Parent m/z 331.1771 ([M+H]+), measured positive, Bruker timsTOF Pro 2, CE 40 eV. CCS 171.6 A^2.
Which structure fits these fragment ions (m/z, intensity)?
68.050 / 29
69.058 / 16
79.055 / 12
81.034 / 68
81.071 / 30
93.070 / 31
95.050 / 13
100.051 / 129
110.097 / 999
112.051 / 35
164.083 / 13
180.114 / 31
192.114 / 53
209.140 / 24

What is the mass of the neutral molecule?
330.1692
Ion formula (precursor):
C17H23N4O3+
Loss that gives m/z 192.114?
C7H9NO2
Neutral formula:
C17H22N4O3
Annotated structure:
Cn1c(C2C(C3CC3)CCN2C(=O)CCc2ccco2)n[nH]c1=O
